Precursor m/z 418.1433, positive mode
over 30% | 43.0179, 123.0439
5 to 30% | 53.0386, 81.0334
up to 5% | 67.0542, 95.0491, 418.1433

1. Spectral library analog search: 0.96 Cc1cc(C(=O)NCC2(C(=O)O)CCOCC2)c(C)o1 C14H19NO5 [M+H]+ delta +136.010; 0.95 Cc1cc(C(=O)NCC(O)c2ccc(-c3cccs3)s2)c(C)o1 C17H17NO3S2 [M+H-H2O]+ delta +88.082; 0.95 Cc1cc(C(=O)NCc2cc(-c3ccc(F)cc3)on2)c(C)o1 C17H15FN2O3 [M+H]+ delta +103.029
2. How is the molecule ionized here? [M+H]+
3. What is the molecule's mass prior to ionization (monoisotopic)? 417.1358
4. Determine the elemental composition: C20H23N3O5S
5. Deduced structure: Cc1cc(C(=O)N2CCN(S(=O)(=O)c3ccc4c(c3)C(=O)NCC4)CC2)c(C)o1
6. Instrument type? Orbitrap ID-X, MSn scans merged into one pseudo-MS2
7. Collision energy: merged NCE 20/30/40/60
